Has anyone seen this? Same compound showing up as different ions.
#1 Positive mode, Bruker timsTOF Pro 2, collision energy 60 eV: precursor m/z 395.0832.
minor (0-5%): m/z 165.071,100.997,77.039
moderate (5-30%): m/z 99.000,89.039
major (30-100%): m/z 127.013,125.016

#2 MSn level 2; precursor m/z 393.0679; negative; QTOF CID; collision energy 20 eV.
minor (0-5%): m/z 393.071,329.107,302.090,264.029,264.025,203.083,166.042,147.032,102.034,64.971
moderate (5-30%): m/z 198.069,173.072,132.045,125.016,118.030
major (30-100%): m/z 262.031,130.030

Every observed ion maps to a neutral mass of 394.0759 from 395.0832 as [M+H]+, 394.0752 from 393.0679 as [M-H]-.
- Suggest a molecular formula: C18H19ClN2O4S
- Top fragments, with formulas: from the [M+H]+ precursor, 125.016 C7H6Cl+, 89.039 C7H5+
- Deduced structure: O=S(=O)(Cc1noc2ccccc12)N(CCCO)Cc1cccc(Cl)c1
